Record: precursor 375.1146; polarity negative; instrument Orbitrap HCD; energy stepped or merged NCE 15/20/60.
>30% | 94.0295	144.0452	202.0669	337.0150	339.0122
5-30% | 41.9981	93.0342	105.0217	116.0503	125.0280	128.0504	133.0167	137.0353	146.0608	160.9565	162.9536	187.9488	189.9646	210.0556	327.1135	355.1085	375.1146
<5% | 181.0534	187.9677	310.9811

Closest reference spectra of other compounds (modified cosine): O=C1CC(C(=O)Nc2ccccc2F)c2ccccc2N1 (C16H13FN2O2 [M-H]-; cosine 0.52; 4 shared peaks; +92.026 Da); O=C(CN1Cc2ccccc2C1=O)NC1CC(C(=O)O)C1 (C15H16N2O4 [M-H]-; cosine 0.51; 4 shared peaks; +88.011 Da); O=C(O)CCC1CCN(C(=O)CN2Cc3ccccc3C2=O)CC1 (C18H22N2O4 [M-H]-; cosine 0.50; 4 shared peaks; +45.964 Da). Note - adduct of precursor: [M-H]-. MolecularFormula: C22H17FN2O3. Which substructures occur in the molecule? amide, lactam, benzene ring, aryl fluoride. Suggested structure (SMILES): O=C1CC(C(=O)Nc2c(F)cccc2Oc2ccccc2)c2ccccc2N1.
